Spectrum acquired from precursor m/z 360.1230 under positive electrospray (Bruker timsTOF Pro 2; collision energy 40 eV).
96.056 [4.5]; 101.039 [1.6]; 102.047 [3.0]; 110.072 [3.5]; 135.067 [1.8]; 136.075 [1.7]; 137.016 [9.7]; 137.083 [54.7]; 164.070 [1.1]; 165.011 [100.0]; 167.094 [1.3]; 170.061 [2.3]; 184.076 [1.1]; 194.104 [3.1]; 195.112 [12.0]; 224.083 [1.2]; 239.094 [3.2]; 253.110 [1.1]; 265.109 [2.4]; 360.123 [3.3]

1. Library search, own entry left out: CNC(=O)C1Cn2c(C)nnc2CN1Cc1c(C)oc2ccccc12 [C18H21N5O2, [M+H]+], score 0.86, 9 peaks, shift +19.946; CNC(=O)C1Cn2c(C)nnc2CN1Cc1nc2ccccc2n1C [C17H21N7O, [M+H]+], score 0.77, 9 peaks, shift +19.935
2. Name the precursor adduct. [M+H]+
3. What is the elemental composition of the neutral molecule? C17H18ClN5O2
4. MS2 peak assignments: 165.011 C9H6ClO+; 137.083 C6H9N4+; 137.016 C8H6Cl+; 110.072 C5H8N3+; 96.056 C4H6N3+
5. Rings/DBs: 11
6. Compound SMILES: N1(Cc2c(Cl)oc3ccccc23)Cc2nnc(C)n2CC1C(=O)NC
